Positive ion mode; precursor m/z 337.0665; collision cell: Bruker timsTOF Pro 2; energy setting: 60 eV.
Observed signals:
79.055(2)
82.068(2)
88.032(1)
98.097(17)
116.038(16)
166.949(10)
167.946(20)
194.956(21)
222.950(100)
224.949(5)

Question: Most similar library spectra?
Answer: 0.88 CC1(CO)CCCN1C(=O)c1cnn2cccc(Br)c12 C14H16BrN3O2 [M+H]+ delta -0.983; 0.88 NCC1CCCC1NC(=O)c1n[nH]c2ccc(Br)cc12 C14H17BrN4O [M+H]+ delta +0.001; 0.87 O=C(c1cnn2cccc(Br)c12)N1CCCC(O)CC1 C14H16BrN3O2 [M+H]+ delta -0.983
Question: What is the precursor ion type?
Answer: [M+H]+
Question: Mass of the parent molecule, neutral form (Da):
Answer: 336.0586
Question: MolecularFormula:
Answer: C14H17BrN4O
Question: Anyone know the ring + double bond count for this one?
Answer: 8
Question: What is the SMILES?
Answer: c1(Br)ccc2[nH]nc(C(=O)NC3CCNC(C)C3)c2c1
Question: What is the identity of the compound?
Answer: 5-bromo-N-(2-methylpiperidin-4-yl)-1H-indazole-3-carboxamide
